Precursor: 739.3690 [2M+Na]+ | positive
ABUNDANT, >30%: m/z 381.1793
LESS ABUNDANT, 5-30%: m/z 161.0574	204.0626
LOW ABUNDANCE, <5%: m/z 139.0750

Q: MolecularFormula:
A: C20H26N2O4
Q: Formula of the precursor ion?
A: C40H52N4NaO8+
Q: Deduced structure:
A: C1(c2ccc(O)cc2)CCN(C(=O)NC(COC)c2ccc(C)o2)CC1
Q: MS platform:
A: Bruker timsTOF Pro 2
Q: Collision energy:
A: 60 eV
Q: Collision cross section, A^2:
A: 283.0
